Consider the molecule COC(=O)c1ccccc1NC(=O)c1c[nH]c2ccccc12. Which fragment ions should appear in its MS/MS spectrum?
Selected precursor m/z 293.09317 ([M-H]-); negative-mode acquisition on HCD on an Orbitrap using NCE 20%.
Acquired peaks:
mz[116.05033] = 0.15 C8H6N-; mz[150.05576] = 0.36 C8H8NO2-;
mz[293.09315] = 1.00 C17H13N2O3-
